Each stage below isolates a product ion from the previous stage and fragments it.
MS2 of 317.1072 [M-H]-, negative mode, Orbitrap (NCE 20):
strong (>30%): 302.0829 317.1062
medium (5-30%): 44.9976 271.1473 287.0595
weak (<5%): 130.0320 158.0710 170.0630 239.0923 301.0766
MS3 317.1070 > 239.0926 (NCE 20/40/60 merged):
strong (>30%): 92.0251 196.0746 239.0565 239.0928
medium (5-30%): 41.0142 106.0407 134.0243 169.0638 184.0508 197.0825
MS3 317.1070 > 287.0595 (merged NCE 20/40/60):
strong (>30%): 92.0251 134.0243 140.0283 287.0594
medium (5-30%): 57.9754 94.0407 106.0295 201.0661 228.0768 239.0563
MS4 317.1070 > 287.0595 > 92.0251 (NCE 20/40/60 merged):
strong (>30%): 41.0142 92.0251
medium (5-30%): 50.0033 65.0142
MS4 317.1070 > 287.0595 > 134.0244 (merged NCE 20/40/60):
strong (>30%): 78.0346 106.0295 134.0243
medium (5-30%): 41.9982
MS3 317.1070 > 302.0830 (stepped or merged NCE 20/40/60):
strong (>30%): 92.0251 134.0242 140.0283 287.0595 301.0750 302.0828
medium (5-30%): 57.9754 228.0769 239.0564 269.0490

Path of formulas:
C15H17N4O2S- -(C2H6OS)-> C13H11N4O-
C15H17N4O2S- -(C2H6)-> C13H11N4O2S-
C15H17N4O2S- -(CH3)-> C14H14N4O2S-
1. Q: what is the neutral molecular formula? C15H18N4O2S
2. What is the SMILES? COc1ccc(NC(C)=O)cc1Nc1nc(SC)ncc1C
